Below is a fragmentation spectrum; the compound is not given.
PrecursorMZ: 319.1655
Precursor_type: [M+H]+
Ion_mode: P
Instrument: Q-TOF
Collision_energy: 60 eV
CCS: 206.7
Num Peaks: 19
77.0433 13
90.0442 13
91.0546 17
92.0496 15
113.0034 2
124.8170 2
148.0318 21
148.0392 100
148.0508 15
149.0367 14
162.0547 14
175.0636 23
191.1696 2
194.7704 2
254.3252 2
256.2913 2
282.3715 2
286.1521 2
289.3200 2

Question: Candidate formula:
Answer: C17H22N2O4
Question: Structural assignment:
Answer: CC(C)C(NC(=O)COCC1CC1)c1ccc2[nH]c(=O)oc2c1
